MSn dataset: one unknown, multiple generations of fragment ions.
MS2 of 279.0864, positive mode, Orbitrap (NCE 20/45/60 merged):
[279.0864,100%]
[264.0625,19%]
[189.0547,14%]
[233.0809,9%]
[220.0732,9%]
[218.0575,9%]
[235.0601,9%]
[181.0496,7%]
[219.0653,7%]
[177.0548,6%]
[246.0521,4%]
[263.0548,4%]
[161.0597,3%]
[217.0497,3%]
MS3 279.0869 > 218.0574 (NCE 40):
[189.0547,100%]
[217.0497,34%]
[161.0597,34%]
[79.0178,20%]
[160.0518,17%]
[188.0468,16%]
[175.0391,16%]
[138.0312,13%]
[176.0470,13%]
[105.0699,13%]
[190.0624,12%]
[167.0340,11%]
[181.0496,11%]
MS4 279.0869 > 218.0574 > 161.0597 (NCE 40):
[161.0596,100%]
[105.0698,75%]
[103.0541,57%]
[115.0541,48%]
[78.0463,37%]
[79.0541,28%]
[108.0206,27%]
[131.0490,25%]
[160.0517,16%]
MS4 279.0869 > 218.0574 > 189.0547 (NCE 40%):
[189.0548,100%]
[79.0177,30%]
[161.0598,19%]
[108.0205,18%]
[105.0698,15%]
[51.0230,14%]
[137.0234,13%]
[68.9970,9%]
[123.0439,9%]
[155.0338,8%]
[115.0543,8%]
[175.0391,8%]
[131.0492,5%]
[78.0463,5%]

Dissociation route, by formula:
C14H15O6+ -(C2H5O2)-> C12H10O4+ -(C2HO2)-> C10H9O2+
C14H15O6+ -(C2H5O2)-> C12H10O4+ -(CHO)-> C11H9O3+
Adduct	[M+H]+
Formula	C14H14O6
Class	Benzopyrans / 1-benzopyrans
Smiles	COc1cc(OC)c2c(=O)cc(CCC(=O)O)oc2c1
